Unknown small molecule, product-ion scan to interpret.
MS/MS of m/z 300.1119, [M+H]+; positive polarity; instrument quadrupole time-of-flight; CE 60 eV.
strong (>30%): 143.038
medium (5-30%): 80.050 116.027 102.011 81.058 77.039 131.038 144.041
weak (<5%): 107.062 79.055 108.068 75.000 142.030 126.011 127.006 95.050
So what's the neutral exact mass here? 299.1037. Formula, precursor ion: C13H19ClN3O3+. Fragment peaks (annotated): 143.038 C6H8ClN2+, 131.038 C5H8ClN2+, 81.058 C5H7N+, 80.050 C5H6N+, 77.039 C6H5+. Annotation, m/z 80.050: C5H6N+. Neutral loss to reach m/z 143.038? C7H11NO3. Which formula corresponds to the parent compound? C13H18ClN3O3. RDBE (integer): 6. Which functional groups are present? carboxylic acid; amide; pyrazole; aryl chloride. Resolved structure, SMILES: n1c(C)c(Cl)c(C)n1CC(=O)NC(C)(C(=O)O)C1CC1.
